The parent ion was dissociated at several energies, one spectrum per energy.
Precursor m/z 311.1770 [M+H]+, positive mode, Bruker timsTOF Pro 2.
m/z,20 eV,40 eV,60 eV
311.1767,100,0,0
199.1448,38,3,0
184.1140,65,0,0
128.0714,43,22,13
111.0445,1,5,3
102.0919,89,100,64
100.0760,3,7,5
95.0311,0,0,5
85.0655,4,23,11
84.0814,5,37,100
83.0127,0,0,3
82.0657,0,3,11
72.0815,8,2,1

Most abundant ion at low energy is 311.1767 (C16H24FN2O3+); at high energy it is 84.0814 (C5H10N+).
Q: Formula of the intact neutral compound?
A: C16H23FN2O3
Q: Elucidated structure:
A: CCC(CNC(=O)N1CCCC1CO)Oc1ccccc1F
Q: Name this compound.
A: (2R)-N-[2-(2-fluorophenoxy)butyl]-2-(hydroxymethyl)pyrrolidine-1-carboxamide
